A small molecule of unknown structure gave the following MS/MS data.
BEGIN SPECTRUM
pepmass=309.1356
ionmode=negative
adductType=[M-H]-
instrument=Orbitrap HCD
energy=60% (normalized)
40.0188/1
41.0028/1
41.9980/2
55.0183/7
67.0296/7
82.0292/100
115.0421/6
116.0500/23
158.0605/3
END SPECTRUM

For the [M-H]- case the neutral comes to 309.1356 + 1.0073 = 310.1429 Da.
Tolerance 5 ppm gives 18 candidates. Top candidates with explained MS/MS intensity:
C17H18N4O2 -0.3 ppm, 100%
C8H20FN8O2P -0.7 ppm, 85%
C14H19FN4O3 -4.0 ppm, 100%
C10H15FN10O +4.7 ppm, 100%
Candidate C17H18N4O2 preferred (-0.3 ppm, RDBE 11); candidates such as C14H19FN4O3 achieve the same coverage only with more heteroatom kinds.
How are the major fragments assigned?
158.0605 C10H8NO-, loss of C7H9N3O
116.0500 C8H6N-, loss of C9H11N3O2
115.0421 C8H5N-, loss of C9H12N3O2
82.0292 C4H4NO-, loss of C13H13N3O
67.0296 C3H3N2-, loss of C14H14N2O2
55.0183 C3H3O-, loss of C14H14N4O
Likely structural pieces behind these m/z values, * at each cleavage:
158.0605 *c1c(-c2ccccc2)noc1C
82.0292 *c1noc(C)c1*
67.0296 *n1ccnc1
Compound: N-[3-(1H-imidazol-1-yl)propyl]-5-methyl-3-phenyl-1,2-oxazole-4-carboxamide. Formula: C17H18N4O2. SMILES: Cc1onc(-c2ccccc2)c1C(=O)NCCCn1ccnc1.
